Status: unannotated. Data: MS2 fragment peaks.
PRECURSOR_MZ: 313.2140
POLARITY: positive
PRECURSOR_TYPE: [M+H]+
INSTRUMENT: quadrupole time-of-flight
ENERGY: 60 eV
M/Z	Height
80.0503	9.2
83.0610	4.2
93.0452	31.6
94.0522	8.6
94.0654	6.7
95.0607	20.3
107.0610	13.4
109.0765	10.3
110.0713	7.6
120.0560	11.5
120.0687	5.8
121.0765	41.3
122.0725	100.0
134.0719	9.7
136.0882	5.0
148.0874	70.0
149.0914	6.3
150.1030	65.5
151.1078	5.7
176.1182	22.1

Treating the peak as [M+H]+ leaves a neutral of 313.2140 - 1.0073 = 312.2067 Da.
10 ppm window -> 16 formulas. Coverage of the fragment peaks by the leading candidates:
C17H24N6 +1.5 ppm, 97%
C14H25FN6O -2.1 ppm, 97%
C14H28N6S -9.3 ppm, 97%
Coverage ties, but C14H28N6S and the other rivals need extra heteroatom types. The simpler C17H24N6 is right (+1.5 ppm; RDBE 9).
Proposed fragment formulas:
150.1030 C8H12N3+, loss of C9H13N3
148.0874 C8H10N3+, loss of C9H15N3
122.0725 C6H8N3+, loss of C11H17N3
121.0765 C7H9N2+, loss of C10H16N4
93.0452 C5H5N2+, loss of C12H20N4
Portions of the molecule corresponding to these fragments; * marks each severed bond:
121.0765 *c1cc(C)nc(CC)n1
93.0452 *c1ccc(C)nn1
Identified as CCc1nc(C)cc(N2CCCN(c3ccc(C)nn3)CC2)n1 (molecular formula C17H24N6).
